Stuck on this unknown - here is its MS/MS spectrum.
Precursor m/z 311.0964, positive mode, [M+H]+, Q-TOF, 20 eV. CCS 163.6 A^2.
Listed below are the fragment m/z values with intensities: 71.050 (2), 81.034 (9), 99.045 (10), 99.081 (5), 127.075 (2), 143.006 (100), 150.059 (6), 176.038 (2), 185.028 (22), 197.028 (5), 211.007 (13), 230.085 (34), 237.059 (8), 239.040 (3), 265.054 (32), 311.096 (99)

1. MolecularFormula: C15H16ClFN2O2
2. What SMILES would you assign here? CCOC1CC(c2nc(Cc3cccc(Cl)c3F)no2)C1
